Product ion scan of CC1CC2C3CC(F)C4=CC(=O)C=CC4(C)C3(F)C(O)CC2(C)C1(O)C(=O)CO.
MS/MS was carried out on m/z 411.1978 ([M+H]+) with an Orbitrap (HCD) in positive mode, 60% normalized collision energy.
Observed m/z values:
strong (>30%): 121.0647 [C8H9O+]
medium (5-30%): 91.0541 [C7H7+] 105.0697 [C8H9+] 107.0852 [C8H11+] 119.0857 [C9H11+] 135.0802 [C9H11O+] 159.0807 [C11H11O+] 171.0805
